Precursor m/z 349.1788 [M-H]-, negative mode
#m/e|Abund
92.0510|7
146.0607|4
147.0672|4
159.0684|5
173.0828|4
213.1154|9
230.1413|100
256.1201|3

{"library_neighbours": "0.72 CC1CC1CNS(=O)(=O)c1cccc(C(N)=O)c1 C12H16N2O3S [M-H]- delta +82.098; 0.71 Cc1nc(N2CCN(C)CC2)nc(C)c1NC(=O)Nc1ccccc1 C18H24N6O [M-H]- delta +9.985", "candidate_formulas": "C21H25F3O (+0.9 ppm), C19H22N6O (+1.6 ppm), C18H32ClFOS (+4.1 ppm); 43 CHNOPSFCl formulas within 10 ppm", "formula": "C19H22N6O", "smiles": "Cc1nc(N2CCC(NC(=O)Nc3ccccc3)CC2)c2cc[nH]c2n1", "name": "3-(1-{2-methyl-7H-pyrrolo[2,3-d]pyrimidin-4-yl}piperidin-4-yl)-1-phenylurea", "instrument": "Bruker timsTOF Pro 2", "collision_energy": "40 eV", "ccs": "181.7"}
